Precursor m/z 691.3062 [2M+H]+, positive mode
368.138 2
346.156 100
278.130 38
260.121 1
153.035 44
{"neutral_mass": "345.1489", "formula": "C18H20FN3O3", "precursor_ion": "C36H41F2N6O6+", "fragments": "346.156 C18H21FN3O3+; 278.130 C14H17FN3O2+; 153.035 C8H6FO2+", "name": "3-(5-cyclopropyl-1,2,4-oxadiazol-3-yl)-1-(2-fluoro-3-methoxybenzoyl)piperidine", "smiles": "c1(C(=O)N2CCCC(c3noc(C4CC4)n3)C2)cccc(OC)c1F", "instrument": "Bruker timsTOF Pro 2", "collision_energy": "stepped 20/40/60 eV", "ccs": "259.6"}
